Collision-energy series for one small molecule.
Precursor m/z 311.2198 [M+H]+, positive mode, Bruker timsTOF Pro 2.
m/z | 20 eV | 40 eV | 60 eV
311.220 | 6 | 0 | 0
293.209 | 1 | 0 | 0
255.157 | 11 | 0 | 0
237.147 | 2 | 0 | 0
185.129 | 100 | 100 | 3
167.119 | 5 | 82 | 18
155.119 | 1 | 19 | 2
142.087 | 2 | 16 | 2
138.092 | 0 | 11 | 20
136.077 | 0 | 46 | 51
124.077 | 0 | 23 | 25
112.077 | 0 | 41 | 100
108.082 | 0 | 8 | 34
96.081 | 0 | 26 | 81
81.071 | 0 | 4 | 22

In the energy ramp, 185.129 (C9H17N2O2+) starts as the base peak and 112.077 (C6H10NO+) ends as it.
fragments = 255.157 C10H19N6O2+; 185.129 C9H17N2O2+; 167.119 C9H15N2O+; 155.119 C8H15N2O+; 142.087 C7H12NO2+; 138.092 C8H12NO+; 136.077 C8H10NO+; 124.077 C7H10NO+
formula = C14H26N6O2
smiles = CNC(=O)CC1(O)CCCN(Cc2nnnn2C(C)(C)C)C1
